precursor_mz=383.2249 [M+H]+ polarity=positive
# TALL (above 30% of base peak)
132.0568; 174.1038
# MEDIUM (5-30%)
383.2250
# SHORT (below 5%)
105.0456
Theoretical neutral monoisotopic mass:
382.2169
Formulas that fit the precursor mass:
C22H27FN4O (+1.9 ppm), C22H35FS2 (+3.1 ppm), C23H36Cl2 (-4.7 ppm), C17H30N6O2S (+6.6 ppm), C17H34O9 (-7.0 ppm); 50 CHNOPSFCl formulas within 10 ppm
Which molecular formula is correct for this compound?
C22H27FN4O
Precursor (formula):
C22H28FN4O+
Total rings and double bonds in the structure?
11
Structural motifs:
tertiary amine, benzene ring, pyridine, piperidine, pyrazole, aryl fluoride
Best-matching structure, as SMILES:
c1c(CN2CCC(OCc3ccc(F)cc3)CC2)cnc2c1cnn2C(C)C
Instrument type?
Bruker timsTOF Pro 2
Energy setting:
20/40/60 eV combined
CCS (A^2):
203.8
